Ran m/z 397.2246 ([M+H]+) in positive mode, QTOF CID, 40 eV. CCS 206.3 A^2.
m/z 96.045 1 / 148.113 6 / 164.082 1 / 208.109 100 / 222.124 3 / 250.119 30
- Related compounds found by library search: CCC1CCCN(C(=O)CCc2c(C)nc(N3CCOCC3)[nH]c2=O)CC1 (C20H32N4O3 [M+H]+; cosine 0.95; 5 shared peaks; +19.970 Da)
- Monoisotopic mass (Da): 396.2161
- State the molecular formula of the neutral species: C22H28N4O3
- Identify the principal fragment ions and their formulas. 250.119 C12H16N3O3+; 208.109 C10H14N3O2+; 148.113 C10H14N+
- Determine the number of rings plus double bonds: 11
- Putative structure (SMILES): Cc1cccc2c1CCN(C(=O)CCc1c(C)nc(N3CCOCC3)[nH]c1=O)C2
